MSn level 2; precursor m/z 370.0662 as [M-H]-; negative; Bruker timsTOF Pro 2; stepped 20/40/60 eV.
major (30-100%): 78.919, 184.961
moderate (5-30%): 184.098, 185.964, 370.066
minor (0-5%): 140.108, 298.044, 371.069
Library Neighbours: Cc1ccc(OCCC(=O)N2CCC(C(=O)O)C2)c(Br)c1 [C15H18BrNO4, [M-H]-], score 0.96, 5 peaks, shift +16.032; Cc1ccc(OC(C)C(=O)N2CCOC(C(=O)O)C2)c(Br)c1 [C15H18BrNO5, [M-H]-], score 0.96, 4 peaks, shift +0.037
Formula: C16H22BrNO4
Fragments: 184.961 C7H6BrO-; 184.098 C9H14NO3-; 78.919 Br-
Smiles: O=C(NC(CC(C)C)C(=O)O)C(C)Oc1ccc(C)cc1Br
